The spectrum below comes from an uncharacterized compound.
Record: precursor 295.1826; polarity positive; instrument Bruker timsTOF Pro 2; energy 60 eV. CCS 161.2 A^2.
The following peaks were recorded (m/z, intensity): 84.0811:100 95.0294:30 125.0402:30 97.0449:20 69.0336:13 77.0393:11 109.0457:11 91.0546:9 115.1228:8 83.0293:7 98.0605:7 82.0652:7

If [M+H]+ is correct, the neutral compound is 295.1826 - 1.0073 = 294.1753 Da.
15 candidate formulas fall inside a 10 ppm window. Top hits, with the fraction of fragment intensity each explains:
C16H23FN2O2 +3.3 ppm, 88%
C16H26N2OS -4.3 ppm, 84%
C19H22N2O +7.2 ppm, 73%
C11H26N4O3S +9.4 ppm, 76%
The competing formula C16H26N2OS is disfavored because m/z 109.0457, explained by C16H23FN2O2 as C7H6F+, is not a subformula ion of it.
Best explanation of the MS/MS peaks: C16H23FN2O2 (+3.3 ppm, RDBE 6).
Reading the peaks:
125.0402 C7H6FO+, loss of C9H18N2O
97.0449 C6H6F+, loss of C10H18N2O2
95.0294 C6H4F+, loss of C10H20N2O2
84.0811 C5H10N+, loss of C11H14FNO2
69.0336 C4H5O+, loss of C12H19FN2O
Explained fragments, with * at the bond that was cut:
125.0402 *COc1ccccc1F
97.0449 *c1ccccc1F
95.0294 *c1ccccc1F
69.0336 *CCCC(*)=O
Record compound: 4-(2-fluorophenoxy)-1-{3-[(methylamino)methyl]pyrrolidin-1-yl}butan-1-one [C16H23FN2O2] C(NC)C1CCN(C(=O)CCCOc2ccccc2F)C1
